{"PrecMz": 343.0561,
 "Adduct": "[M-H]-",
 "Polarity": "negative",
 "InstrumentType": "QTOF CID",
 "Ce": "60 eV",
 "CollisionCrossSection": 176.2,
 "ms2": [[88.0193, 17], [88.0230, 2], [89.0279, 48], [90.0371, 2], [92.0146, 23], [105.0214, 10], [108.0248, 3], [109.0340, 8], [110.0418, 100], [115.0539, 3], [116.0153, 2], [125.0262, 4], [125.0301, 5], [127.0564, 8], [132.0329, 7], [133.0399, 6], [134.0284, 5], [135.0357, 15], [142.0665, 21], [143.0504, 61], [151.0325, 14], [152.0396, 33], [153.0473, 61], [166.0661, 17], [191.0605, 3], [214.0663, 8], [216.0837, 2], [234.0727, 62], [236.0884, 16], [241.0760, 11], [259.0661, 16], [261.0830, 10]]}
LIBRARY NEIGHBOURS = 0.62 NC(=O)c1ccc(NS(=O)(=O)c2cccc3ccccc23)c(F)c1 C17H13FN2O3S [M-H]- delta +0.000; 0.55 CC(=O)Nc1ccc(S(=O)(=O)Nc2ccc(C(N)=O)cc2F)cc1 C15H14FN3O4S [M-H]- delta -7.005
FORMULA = C17H13FN2O3S
SMILES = NC(=O)c1ccc(NS(=O)(=O)c2cccc3ccccc23)cc1F
